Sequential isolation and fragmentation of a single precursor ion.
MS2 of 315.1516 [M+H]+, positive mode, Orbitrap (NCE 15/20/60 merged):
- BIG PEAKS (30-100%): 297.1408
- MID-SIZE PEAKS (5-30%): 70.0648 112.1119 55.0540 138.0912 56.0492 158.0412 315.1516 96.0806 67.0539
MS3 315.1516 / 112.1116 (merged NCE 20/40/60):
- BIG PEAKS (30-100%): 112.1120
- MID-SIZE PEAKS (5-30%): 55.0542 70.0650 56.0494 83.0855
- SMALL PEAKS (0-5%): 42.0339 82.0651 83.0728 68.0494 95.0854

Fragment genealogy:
C15H21F2N2O3+, minus C8H7F2NO3 gives C7H14N+
1. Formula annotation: C15H20F2N2O3
2. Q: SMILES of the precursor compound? CCC1(O)CCN(C(=O)Nc2cc(F)c(F)cc2OC)CC1
